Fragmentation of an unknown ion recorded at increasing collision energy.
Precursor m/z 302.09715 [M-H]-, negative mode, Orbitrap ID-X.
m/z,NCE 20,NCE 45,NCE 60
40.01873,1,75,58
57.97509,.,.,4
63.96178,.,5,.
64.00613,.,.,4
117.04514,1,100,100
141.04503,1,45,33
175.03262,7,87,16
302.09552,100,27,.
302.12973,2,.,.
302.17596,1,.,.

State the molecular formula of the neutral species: C15H17N3O2S. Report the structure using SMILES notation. O=C(NCC1CCCO1)c1csc(Nc2ccccc2)n1.
